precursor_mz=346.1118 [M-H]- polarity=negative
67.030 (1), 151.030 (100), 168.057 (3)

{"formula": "C16H15F2N5O2", "rdbe": "11", "groups": "benzene ring; piperazine; pyrimidine; aryl fluoride", "smiles": "Cc1nc(N2CCN(c3nc4ccc(F)cc4o3)CC2)[nH]c(=O)c1F", "instrument": "Orbitrap ID-X", "collision_energy": "60% (normalized)"}
